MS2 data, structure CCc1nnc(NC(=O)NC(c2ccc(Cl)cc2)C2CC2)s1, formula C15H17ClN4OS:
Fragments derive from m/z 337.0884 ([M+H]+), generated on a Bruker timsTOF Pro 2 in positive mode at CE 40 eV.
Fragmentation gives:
130.044 100 C4H8N3S+
130.078 25 C10H10+
165.047 19
129.071 15 C10H9+
75.002 12
125.016 10 C7H6Cl+
156.024 9 C5H6N3OS+
113.017 8 C4H5N2S+
88.022 5
128.062 3 C10H8+
115.055 2 C9H7+
CCS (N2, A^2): 183.2
